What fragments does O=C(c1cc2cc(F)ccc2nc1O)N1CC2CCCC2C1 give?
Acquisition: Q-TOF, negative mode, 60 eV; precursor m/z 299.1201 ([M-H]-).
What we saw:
113.026   14 (C8H3N-) / 114.035   10 (C8H4N-) / 133.033   54 (C8H4FN-)
134.041   43 (C8H5FN-) / 142.029   5 (C9H4NO-) / 161.028   7 (C9H4FNO-)
162.036   100 (C9H5FNO-) / 261.104   6 (C14H14FN2O2-)
